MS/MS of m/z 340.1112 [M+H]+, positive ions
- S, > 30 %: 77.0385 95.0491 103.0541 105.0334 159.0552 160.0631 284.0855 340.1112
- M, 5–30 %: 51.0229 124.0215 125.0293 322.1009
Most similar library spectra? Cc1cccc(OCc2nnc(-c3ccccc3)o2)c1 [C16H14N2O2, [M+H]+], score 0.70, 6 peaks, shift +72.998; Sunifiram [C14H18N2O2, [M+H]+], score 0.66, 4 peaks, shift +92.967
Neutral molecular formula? C18H17N3O2S
Total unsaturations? 12
Identify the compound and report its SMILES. c1(CSc2ccc(NC(=O)CC)cc2)nnc(-c2ccccc2)o1
Identify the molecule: N-(4-{[(5-PHENYL-1,3,4-OXADIAZOL-2-YL)METHYL]SULFANYL}PHENYL)PROPANAMIDE
Which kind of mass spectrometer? Orbitrap ID-X, MSn scans merged into one pseudo-MS2
CE: stepped or merged NCE 20/30/40/60
